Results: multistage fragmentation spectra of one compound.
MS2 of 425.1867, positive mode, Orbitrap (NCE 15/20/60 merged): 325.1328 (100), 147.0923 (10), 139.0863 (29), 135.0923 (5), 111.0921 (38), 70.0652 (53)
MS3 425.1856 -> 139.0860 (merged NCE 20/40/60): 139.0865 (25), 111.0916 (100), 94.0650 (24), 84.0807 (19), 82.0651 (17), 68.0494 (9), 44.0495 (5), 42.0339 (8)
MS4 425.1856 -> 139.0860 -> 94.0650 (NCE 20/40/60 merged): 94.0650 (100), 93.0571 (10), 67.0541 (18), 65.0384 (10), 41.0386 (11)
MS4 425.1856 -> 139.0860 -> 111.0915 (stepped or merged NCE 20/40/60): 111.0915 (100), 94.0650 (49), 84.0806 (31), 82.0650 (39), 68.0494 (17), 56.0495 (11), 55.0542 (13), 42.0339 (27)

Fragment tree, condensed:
C19H29N4O5S+ -(C12H18N2O4S)-> C7H11N2O+ -(CH3NO)-> C6H8N+
C19H29N4O5S+ -(C12H18N2O4S)-> C7H11N2O+ -(CO)-> C6H11N2+
adduct	[M+H]+
formula	C19H28N4O5S
smiles	CN1c2ccccc2N(CCNC(=O)C2CCCN2C(=O)OC(C)(C)C)S1(=O)=O
